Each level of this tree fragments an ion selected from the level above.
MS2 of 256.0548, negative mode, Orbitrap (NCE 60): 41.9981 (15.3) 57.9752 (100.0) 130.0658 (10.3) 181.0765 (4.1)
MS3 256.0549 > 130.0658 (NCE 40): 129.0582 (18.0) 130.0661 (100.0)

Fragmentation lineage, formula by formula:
C13H10N3OS- -(C4H2N2OS)-> C9H8N-
Adduct: [M-H]-
Formula: C13H11N3OS
Name: PKG drug G1
Smiles: CC1=Nc2ccccc2C1=Cc1[nH]c(=S)[nH]c1O
